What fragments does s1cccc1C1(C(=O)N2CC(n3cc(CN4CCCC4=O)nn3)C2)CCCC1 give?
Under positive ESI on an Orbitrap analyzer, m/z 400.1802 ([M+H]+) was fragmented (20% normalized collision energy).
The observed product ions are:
tall (above 30% of base peak):
151.0576 [C9H11S+], 400.1801 [C20H26N5O2S+]
medium (5-30%):
80.0494 [C5H6N+], 177.1024, 194.1288, 222.1349 [C10H16N5O+], 344.1790, 372.1739
short (below 5%):
109.0760, 139.0866, 165.1024, 167.0928 [C7H11N4O+], 234.0948 [C13H16NOS+], 287.1215
